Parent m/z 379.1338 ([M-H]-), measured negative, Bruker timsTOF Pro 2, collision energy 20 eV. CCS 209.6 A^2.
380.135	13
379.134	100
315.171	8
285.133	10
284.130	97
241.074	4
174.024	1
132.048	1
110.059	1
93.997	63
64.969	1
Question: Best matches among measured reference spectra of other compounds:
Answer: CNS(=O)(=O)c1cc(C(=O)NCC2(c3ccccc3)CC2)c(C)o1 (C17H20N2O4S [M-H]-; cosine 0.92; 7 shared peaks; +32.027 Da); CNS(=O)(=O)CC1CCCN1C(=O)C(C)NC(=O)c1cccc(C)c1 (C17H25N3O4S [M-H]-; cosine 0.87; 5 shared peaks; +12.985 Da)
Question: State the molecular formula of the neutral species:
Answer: C18H24N2O5S
Question: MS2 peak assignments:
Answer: 284.130 C17H18NO3-, 93.997 CH4NO2S-
Question: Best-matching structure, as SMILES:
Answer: CCCOc1ccc(CNC(=O)c2cc(S(=O)(=O)NC)oc2C)c(C)c1
